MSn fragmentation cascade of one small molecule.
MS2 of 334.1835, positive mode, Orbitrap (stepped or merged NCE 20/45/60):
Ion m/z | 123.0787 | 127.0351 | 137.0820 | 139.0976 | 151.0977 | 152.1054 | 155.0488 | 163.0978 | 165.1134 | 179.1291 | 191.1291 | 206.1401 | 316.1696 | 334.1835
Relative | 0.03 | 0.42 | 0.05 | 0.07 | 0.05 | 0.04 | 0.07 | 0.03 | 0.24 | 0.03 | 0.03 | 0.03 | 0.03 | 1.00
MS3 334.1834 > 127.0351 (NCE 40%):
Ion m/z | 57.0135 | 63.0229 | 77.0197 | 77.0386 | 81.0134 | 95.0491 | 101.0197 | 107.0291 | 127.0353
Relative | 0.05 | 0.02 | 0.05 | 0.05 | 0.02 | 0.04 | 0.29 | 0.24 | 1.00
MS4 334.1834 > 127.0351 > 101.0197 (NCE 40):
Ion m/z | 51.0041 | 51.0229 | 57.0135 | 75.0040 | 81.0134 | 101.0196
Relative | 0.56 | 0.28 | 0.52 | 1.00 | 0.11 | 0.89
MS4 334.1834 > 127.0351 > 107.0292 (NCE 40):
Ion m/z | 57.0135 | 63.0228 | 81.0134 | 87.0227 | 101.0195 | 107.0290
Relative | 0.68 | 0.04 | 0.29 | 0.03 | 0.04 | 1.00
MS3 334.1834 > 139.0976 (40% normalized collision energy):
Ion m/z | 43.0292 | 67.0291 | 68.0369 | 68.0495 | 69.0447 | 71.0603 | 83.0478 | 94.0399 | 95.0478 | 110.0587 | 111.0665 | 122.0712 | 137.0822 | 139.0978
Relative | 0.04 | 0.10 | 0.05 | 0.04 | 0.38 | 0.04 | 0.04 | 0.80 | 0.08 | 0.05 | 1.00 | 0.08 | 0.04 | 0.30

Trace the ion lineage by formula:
C17H22F2N5+ -(C10H17N5)-> C7H5F2+ -(C2H2)-> C5H3F2+
C17H22F2N5+ -(C10H17N5)-> C7H5F2+ -(FH)-> C7H4F+
C17H22F2N5+ -(C11H11F2N)-> C6H11N4+
Precursor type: [M+H]+
Proposed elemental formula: C17H21F2N5
Proposed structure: CCNc1nccc(N2CCN(Cc3ccc(F)cc3F)CC2)n1
